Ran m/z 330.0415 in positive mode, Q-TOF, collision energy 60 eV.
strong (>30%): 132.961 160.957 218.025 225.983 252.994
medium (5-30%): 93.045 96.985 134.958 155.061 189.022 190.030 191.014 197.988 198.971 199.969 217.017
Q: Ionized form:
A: [M+H]+
Q: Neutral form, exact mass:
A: 329.0334
Q: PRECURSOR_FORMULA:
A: C13H14Cl2N3O3+
Q: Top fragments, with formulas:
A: 252.994 C11H7Cl2N2O+; 225.983 C10H6Cl2NO+; 189.022 C10H6ClN2+
Q: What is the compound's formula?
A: C13H13Cl2N3O3
Q: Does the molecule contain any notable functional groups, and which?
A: amide, methoxy, aniline nitrogen, benzene ring, pyrrolidine, aryl chloride
Q: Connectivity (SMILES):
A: COC1CC(C(N)=O)N(c2nc3cc(Cl)cc(Cl)c3o2)C1
